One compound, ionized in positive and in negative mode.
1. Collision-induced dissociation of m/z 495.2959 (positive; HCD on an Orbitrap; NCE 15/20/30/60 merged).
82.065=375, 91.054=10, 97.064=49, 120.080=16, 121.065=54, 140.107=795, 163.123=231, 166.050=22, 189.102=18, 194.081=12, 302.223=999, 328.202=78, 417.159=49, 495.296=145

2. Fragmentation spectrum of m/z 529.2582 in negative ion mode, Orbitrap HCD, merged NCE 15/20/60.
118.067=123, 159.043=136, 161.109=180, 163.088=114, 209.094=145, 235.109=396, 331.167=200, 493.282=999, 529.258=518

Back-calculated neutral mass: 494.2886 from 495.2959 as [M+H]+, 494.2888 from 529.2582 as [M+Cl]-.
{"formula": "C28H38N4O4", "fragments": "from the [M+H]+ precursor, 328.202 C19H26N3O2+, 302.223 C18H28N3O+, 163.123 C10H15N2+, 140.107 C8H14NO+, 82.065 C5H8N+", "smiles": "CCOC(=O)c1c(C)[nH]c(C(=O)N2CCC(C(C)C(=O)N3CCN(c4ccccc4)CC3)CC2)c1C"}
